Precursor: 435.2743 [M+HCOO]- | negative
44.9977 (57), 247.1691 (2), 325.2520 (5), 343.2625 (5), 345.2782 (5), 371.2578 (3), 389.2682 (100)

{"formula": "C24H38O4", "precursor_ion": "C25H39O6-", "class": "Lipids and lipid-like molecules > Steroids and steroid derivatives > Bile acids, alcohols and derivatives", "smiles": "CC(CCC(=O)O)C1CCC2C3CCC4CC(O)CCC4(C)C3CC(=O)C12C", "name": "12-Ketolithocholic acid", "instrument": "Orbitrap ID-X", "collision_energy": "NCE 60"}
